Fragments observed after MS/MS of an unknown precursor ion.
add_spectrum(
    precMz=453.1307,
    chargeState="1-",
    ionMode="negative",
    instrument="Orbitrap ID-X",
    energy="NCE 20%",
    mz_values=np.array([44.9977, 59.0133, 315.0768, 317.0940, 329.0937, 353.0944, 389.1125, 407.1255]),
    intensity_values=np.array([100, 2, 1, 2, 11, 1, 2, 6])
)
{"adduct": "[M+HCOO]-", "formula": "C21H25ClO6", "smiles": "CCOc1ccc(Cc2cc(C3OC(CO)C(O)C(O)C3O)ccc2Cl)cc1", "name": "Dapagliflozin"}
